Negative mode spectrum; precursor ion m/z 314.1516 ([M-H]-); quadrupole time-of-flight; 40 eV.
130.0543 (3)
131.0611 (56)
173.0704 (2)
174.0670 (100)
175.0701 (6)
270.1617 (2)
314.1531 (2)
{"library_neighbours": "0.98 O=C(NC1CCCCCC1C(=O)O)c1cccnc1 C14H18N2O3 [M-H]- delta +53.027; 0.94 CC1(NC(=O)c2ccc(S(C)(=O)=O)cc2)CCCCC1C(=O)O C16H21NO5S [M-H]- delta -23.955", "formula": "C17H21N3O3", "smiles": "C1CCCC(CC(=O)O)(NC(=O)c2cn3ccc(C)cc3n2)C1"}
